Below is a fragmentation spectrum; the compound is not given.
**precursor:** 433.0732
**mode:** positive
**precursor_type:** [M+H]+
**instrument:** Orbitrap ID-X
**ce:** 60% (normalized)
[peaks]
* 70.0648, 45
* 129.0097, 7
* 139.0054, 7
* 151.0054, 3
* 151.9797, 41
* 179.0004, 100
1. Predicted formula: C19H17ClN4O4S
2. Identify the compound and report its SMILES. COC(=O)c1sccc1NC(=O)N1CCCC1c1nc(-c2cccc(Cl)c2)no1
3. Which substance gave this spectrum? METHYL 3-({2-[3-(3-CHLOROPHENYL)-1,2,4-OXADIAZOL-5-YL]PYRROLIDINE-1-CARBONYL}AMINO)THIOPHENE-2-CARBOXYLATE
